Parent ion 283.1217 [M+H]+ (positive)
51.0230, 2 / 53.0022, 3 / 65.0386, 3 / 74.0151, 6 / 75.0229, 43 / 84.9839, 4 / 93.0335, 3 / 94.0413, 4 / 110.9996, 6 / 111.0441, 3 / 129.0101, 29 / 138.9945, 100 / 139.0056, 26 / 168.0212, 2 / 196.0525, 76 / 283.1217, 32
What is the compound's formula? C14H19ClN2O2
Can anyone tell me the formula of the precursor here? C14H20ClN2O2+
Compound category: Benzene and substituted derivatives / Benzoic acids and derivatives
Canonical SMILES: O=C(NCCCN1CCOCC1)c1ccc(Cl)cc1
Which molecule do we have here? Eprobemide
Instrument: Orbitrap ID-X, MSn scans merged into one pseudo-MS2
Energy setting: NCE 20/30/40/60 merged
